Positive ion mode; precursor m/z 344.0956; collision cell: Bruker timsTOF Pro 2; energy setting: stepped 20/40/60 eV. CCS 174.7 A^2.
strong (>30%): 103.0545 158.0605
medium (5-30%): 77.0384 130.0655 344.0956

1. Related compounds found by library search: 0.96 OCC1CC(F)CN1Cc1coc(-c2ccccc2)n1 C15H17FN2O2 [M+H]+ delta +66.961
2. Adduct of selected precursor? [M+H]+
3. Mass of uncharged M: 343.0878
4. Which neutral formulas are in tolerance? C11H17N7O2S2 (-0.6 ppm), C18H17NO4S (+1.4 ppm), C13H17F4NO3S (+5.2 ppm), C10H14ClN9O3 (-7.3 ppm); 85 CHNOPSFCl formulas within 10 ppm
5. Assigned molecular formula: C18H17NO4S
6. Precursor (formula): C18H18NO4S+
7. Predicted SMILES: O=S(=O)(CCOc1ccccc1)Cc1coc(-c2ccccc2)n1
